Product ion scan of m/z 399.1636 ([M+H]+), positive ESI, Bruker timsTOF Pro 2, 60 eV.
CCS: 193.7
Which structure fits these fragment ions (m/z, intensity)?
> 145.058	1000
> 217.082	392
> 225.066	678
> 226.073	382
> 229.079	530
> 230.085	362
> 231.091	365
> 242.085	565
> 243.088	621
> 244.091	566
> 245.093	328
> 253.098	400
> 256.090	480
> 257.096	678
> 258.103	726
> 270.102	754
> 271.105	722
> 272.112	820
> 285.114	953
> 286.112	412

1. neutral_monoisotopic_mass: 398.1554
2. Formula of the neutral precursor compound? C21H20F2N4O2
3. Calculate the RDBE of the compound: 13
4. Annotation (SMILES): CCN1CC(=Cc2cn(C)nc2C(F)F)c2nc3ccccc3c(C(=O)O)c2C1
